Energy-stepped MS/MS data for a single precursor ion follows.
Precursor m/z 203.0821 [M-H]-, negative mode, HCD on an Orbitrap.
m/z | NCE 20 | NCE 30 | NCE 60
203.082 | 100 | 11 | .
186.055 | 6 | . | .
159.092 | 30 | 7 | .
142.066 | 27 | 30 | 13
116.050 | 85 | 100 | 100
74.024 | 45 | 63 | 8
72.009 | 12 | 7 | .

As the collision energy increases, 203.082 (C11H11N2O2-) gives way to 116.050 (C8H6N-) as the dominant ion.
Assigned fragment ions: 159.092 C10H11N2-, 142.066 C10H8N-, 116.050 C8H6N-, 74.024 C2H4NO2-, 72.009 C2H2NO2-
Elemental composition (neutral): C11H12N2O2
Chemical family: Indoles and derivatives / Indolyl carboxylic acids and derivatives
Compound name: L-tryptophan
Any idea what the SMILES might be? NC(Cc1c[nH]c2ccccc12)C(=O)O
Has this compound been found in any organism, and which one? Atractylodes lancea, Solanum lycopersicum, Caenorhabditis elegans, Pisum sativum and 28 more
